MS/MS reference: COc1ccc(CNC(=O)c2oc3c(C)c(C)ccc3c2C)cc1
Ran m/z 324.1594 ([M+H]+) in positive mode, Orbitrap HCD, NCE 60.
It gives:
ABUNDANT [over 30%]: [121.064 [C8H9O+]]
LESS ABUNDANT [5 to 30%]: [91.054 [C7H7+] / 187.075 [C12H11O2+]]
LOW ABUNDANCE [up to 5%]: [95.049 [C6H7O+] / 131.085 [C10H11+]]
